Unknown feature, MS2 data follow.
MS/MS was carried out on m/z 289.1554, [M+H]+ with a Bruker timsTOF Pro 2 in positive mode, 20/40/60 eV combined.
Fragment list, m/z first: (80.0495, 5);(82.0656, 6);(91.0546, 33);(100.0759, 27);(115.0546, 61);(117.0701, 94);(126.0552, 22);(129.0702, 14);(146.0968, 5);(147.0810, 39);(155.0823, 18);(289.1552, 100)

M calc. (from [M+H]+): 289.1554 - 1.0073 = 288.1481 Da
Entry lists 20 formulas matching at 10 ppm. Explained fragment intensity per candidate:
C7H22FN6O3P +2.2 ppm, 80%
C16H20N2O3 +2.5 ppm, 100%
C9H17FN8O2 +7.9 ppm, 81%
Formula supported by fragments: C16H20N2O3, +2.5 ppm, RDBE 8.
Going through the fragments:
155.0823 C7H11N2O2+, loss of C9H10O
147.0810 C10H11O+, loss of C6H10N2O2
129.0702 C10H9+, loss of C6H12N2O3
126.0552 C6H8NO2+, loss of C10H13NO
117.0701 C9H9+, loss of C7H12N2O3
115.0546 C9H7+, loss of C7H14N2O3
100.0759 C5H10NO+, loss of C11H11NO2
91.0546 C7H7+, loss of C9H14N2O3; benzyl/tropylium
82.0656 C5H8N+, loss of C11H13NO3
Fragmentation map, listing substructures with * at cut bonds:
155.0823 *CNC(=O)N1CC2CC2(O)C1
147.0810 *Cc1cccc2c1CCOC2
126.0552 *C(=O)N1CC2CC2(O)C1
100.0759 *N1CC2CC2(O)C1
Pretty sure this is O=C(NCc1cccc2c1CCOC2)N1CC2CC2(O)C1 - formula checks out as C16H20N2O3.
